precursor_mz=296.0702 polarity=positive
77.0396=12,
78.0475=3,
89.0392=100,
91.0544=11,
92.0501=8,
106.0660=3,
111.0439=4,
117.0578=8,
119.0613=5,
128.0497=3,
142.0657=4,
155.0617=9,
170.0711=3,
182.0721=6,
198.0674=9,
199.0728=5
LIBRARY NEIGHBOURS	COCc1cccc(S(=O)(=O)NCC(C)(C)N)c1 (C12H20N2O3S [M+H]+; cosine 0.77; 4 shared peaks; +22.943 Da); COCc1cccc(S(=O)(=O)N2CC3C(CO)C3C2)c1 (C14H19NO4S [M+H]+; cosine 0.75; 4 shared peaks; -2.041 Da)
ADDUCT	[M+H]+
FORMULA	C12H13N3O4S
FRAGMENTS	91.0544 C7H7+, 89.0392 C7H5+, 78.0475 C6H6+, 77.0396 C6H5+
RDBE	8
SMILES	COCc1cccc(S(=O)(=O)Nc2ccc(O)nn2)c1
INSTRUMENT	Bruker timsTOF Pro 2
COLLISION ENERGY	60 eV
CCS	166.3
